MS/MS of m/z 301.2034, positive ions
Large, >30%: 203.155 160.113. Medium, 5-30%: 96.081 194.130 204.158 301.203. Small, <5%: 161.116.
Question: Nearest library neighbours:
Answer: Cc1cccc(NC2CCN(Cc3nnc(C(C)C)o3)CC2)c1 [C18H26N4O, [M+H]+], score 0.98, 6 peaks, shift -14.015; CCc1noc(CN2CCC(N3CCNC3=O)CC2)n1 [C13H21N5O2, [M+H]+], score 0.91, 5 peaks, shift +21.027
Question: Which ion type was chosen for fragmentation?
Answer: [M+H]+
Question: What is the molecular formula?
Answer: C17H24N4O
Question: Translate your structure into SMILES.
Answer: CCc1nnc(CN2CCC(Nc3cccc(C)c3)CC2)o1
Question: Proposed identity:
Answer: 1-[(5-ethyl-1,3,4-oxadiazol-2-yl)methyl]-N-(3-methylphenyl)piperidin-4-amine
Question: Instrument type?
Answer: Bruker timsTOF Pro 2
Question: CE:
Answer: 20 eV
Question: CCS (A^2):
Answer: 174.3
